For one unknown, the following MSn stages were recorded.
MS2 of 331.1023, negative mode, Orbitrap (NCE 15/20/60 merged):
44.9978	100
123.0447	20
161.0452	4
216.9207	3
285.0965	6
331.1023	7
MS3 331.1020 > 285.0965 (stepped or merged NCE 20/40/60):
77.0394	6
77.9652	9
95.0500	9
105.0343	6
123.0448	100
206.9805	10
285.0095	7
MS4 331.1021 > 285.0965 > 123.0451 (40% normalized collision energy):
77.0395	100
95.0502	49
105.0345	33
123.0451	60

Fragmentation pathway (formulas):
C14H19O9- -(CH2O2)-> C13H17O7- -(C6H10O5)-> C7H7O2-
{"adduct": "[M+HCOO]-", "formula": "C13H18O7", "class": "Carbohydrates and carbohydrate conjugates", "smiles": "OCc1ccc(OC2OC(CO)C(O)C(O)C2O)cc1", "name": "Gastrodin", "reported_from": "Gastrodia elata, Gymnadenia conopsea, among others"}
